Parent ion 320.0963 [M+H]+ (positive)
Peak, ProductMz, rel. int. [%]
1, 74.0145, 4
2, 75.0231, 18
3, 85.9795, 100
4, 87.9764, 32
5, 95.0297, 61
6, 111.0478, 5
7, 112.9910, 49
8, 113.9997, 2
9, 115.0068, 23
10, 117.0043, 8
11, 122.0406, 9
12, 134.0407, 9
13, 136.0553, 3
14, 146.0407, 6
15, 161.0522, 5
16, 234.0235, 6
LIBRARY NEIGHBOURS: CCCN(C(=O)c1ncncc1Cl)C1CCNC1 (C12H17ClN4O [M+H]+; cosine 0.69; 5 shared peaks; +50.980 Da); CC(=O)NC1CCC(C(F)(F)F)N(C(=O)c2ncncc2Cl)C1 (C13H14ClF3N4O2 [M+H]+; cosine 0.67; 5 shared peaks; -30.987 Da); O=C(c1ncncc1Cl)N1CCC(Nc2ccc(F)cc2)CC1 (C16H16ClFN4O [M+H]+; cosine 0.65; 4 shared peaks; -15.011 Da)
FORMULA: C16H15ClFN3O
FRAGMENTS: 146.0407 C9H5FN+; 134.0407 C8H5FN+; 122.0406 C7H5FN+; 95.0297 C6H4F+; 75.0231 C6H3+
SMILES: O=C(c1ncncc1Cl)N(c1ccc(F)cc1)C1CCCC1
INSTRUMENT: Bruker timsTOF Pro 2
COLLISION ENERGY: 60 eV
CCS: 167.0
